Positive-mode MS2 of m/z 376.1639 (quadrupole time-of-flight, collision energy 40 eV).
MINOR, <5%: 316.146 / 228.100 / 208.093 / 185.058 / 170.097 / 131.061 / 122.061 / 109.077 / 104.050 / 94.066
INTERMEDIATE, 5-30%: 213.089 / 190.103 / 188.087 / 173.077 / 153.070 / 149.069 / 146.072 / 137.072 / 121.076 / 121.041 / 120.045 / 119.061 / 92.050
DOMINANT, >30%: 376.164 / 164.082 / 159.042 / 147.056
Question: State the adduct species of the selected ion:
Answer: [M+H]+
Question: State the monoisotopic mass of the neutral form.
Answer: 375.1558
Question: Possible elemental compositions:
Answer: C20H20F3N3O (+2.1 ppm), C18H25F3NO2P (-2.3 ppm), C17H21N5O5 (+6.3 ppm), C18H28ClFNO2P (+9.6 ppm); 83 CHNOPSFCl formulas within 10 ppm
Question: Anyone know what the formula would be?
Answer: C20H20F3N3O
Question: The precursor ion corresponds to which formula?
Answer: C20H21F3N3O+
Question: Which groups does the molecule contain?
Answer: amide, benzene ring, pyrimidine, trifluoromethyl
Question: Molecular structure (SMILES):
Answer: O=C(NC1CCCC1c1ccccc1C(F)(F)F)c1cncnc1C1CC1
Question: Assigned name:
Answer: 4-cyclopropyl-N-{2-[2-(trifluoromethyl)phenyl]cyclopentyl}pyrimidine-5-carboxamide
